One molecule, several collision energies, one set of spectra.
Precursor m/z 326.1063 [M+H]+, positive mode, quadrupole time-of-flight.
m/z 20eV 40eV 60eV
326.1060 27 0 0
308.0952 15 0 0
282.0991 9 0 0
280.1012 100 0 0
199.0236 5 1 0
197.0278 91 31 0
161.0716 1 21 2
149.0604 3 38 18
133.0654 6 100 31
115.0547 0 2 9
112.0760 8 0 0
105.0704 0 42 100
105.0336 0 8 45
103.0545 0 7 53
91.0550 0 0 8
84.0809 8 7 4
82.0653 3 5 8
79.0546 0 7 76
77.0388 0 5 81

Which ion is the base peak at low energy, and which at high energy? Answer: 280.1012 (C14H18NO3S+) and 105.0704 (C8H9+), respectively.
Predicted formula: C15H19NO5S. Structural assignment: CC1(C(=O)O)CCN(S(=O)(=O)c2ccc3c(c2)CCCO3)C1.
